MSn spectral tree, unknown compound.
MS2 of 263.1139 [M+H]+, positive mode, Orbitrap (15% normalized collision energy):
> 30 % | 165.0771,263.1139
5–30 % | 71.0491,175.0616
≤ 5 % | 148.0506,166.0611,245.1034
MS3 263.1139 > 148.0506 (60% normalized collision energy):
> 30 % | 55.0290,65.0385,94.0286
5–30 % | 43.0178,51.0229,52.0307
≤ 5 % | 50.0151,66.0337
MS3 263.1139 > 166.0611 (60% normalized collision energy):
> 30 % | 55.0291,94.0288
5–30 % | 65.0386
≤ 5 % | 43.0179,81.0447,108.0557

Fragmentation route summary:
C12H15N4O3+ -(C5H9NO2)-> C7H6N3O+
C12H15N4O3+ -(C5H7NO)-> C7H8N3O2+
1. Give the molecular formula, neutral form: C12H14N4O3
2. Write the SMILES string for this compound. O=C(NCc1nc(-c2ccco2)n[nH]1)C1CCCO1
